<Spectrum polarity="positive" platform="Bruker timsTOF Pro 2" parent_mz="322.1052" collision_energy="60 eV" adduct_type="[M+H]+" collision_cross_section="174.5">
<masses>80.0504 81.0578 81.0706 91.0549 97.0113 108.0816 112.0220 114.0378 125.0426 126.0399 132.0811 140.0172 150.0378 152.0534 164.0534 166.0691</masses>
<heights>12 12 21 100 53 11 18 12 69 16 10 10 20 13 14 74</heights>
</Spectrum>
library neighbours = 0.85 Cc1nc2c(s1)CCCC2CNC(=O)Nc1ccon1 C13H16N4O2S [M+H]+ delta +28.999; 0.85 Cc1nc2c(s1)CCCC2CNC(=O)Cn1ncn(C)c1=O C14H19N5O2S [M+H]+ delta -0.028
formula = C15H19N3OS2
fragments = 166.0691 C9H12NS+; 125.0426 C7H9S+; 97.0113 C5H5S+
groups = urea; thiophene; thiazole
smiles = Cc1nc2c(s1)CCCC2CNC(=O)Nc1cscc1C
